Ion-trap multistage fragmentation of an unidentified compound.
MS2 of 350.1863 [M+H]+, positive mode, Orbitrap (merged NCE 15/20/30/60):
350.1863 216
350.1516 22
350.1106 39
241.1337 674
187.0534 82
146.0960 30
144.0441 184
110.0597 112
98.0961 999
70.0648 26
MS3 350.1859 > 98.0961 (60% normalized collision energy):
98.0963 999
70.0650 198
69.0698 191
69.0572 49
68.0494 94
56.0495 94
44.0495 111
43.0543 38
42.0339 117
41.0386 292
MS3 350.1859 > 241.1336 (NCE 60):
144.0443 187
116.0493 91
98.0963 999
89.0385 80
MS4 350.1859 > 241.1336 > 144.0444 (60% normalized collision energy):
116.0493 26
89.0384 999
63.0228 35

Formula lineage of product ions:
C21H24N3O2+ -(C15H12N2O2)-> C6H12N+
C21H24N3O2+ -(C6H7NO)-> C15H17N2O+ -(C6H11N)-> C9H6NO+
Formula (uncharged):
C21H23N3O2
Which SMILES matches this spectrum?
c1cccc2[nH]c(C(=O)N3CCC(COc4ccnc(C)c4)CC3)cc12
